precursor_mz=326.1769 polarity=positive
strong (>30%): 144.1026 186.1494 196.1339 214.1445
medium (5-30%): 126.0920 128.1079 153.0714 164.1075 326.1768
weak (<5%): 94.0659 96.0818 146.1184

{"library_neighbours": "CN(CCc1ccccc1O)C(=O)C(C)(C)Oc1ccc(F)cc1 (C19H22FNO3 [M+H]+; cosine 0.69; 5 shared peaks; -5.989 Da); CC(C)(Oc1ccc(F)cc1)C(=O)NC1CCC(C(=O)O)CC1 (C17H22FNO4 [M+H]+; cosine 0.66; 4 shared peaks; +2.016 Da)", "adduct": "[M+H]+", "neutral_mass": "325.1689", "candidate_formulas": "C17H24FNO4 (+2.1 ppm), C13H29ClN3O2P (+3.2 ppm), C11H25FN5O3P (+5.3 ppm), C15H21F2N5O (-5.5 ppm), C14H28FNO4S (-8.3 ppm); 28 CHNOPSFCl formulas within 10 ppm", "formula": "C17H24FNO4", "fragments": "214.1445 C11H20NO3+, 186.1494 C10H20NO2+, 164.1075 C10H14NO+, 144.1026 C7H14NO2+, 126.0920 C7H12NO+", "smiles": "C1(O)(COC)CCN(C(=O)C(C)(C)Oc2ccc(F)cc2)CC1", "instrument": "Bruker timsTOF Pro 2", "collision_energy": "20 eV", "ccs": "175.2"}
